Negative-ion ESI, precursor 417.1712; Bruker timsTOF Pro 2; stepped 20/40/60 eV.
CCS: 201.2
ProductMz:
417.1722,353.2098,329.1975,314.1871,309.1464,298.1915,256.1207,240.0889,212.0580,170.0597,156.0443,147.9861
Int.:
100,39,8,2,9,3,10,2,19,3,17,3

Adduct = [M-H]-
Formula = C19H26N6O3S
Smiles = CC(C)CN(C(=O)c1ccc2c(c1)S(=O)(=O)Nc1ncnn1-2)C1CCN(C)CC1
